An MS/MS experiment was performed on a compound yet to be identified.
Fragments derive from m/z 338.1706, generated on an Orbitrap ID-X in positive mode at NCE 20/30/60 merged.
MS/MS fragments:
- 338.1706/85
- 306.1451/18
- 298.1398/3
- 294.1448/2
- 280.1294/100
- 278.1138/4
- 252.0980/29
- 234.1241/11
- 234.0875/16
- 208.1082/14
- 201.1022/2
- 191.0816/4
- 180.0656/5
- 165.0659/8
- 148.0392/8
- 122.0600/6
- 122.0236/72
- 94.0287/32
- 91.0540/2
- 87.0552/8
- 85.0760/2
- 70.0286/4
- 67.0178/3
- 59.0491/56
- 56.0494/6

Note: [M+H]+ assumed; M = 338.1706 - 1.0073 = 337.1633 Da.
Candidates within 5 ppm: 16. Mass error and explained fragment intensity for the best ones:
C14H25F2N3O2S -0.7 ppm, 71%
C16H23N3O5 -1.3 ppm, 100%
C10H24N7O4P +1.7 ppm, 68%
C15H29FNO2PS -2.2 ppm, 68%
Formula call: C16H23N3O5 | -1.3 ppm | RDBE 7
Product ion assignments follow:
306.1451 C15H20N3O4+, loss of methanol (CH4O)
280.1294 C13H18N3O4+, loss of C3H6O
252.0980 C11H14N3O4+, loss of C5H10O
234.0875 C11H12N3O3+, loss of C5H12O2
122.0236 C6H4NO2+, loss of C10H20N2O3
94.0287 C5H4NO+, loss of C11H20N2O4
59.0491 C3H7O+, loss of C13H17N3O4
Assign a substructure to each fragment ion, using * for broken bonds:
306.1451 *CCOc1cc(C(=O)N2CCN(C(=O)OCC)CC2)ccn1
280.1294 *Oc1cc(C(=O)N2CCN(C(=O)OCC)CC2)ccn1
252.0980 *OC(=O)N1CCN(C(=O)c2ccnc(O*)c2)CC1
122.0236 *Oc1cc(C(*)=O)ccn1
Final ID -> CCOC(=O)N1CCN(C(=O)c2ccnc(OCCOC)c2)CC1 | C16H23N3O5
